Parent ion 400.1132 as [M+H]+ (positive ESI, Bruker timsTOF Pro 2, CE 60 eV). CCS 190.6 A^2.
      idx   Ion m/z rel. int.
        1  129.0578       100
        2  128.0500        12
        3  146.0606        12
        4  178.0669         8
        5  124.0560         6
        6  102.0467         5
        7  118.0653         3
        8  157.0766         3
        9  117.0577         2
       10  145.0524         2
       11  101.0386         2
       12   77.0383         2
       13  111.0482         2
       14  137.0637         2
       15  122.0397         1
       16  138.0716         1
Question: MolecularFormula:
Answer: C20H18FN3O3S
Question: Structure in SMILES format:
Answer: CN(C1CCN(c2ccccc2F)C1=O)S(=O)(=O)c1cccc2cnccc12
